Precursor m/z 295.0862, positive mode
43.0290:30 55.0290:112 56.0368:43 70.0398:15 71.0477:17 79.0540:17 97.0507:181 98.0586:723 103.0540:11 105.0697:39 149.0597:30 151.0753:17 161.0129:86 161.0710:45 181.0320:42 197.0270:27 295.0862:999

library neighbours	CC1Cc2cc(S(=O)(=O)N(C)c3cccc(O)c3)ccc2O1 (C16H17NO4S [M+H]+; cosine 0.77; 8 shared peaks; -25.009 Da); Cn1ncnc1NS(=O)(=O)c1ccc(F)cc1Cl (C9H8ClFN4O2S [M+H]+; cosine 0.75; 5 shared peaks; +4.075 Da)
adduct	[M+H]+
candidate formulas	C12H11F5N2O (-0.8 ppm), C12H14N4O3S (+0.9 ppm), C7H17F2N2O6P (-1.0 ppm), C11H16ClFN2O4 (+2.2 ppm); 24 CHNOPSFCl formulas within 5 ppm
formula	C12H14N4O3S
fragments	181.0320 C9H9O2S+, 161.0129 C3H5N4O2S+, 105.0697 C8H9+, 98.0586 C3H6N4+, 97.0507 C3H5N4+
groups	sulfonamide; benzene ring
smiles	Cn1nncc1NS(=O)(=O)c1ccc2c(c1)CCCO2
name	N-(1-methyl-1H-1,2,3-triazol-5-yl)-3,4-dihydro-2H-1-benzopyran-6-sulfonamide
instrument	Orbitrap ID-X
collision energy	stepped or merged NCE 20/45/60
